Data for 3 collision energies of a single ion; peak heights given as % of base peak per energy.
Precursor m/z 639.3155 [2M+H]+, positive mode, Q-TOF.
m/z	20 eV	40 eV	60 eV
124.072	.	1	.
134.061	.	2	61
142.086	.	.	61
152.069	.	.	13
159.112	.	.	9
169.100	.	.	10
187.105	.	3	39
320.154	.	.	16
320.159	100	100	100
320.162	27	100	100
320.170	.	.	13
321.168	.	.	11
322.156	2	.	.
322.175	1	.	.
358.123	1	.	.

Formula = C16H21N3O4
Smiles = Cc1ccc(CC(=O)NC2CCCCN(CC(=O)O)C2=O)cn1
